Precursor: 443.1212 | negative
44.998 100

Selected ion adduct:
[M+HCOO]-
Give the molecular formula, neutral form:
C17H20F2N4O3S
Deduced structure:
CCC(=O)NCc1nc2c(n1C)CN(S(=O)(=O)c1ccc(F)cc1F)CC2
Identity:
N-{[5-(2,4-DIFLUOROBENZENESULFONYL)-3-METHYL-3H,4H,5H,6H,7H-IMIDAZO[4,5-C]PYRIDIN-2-YL]METHYL}PROPANAMIDE
Instrument:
Orbitrap ID-X
Collision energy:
NCE 20%
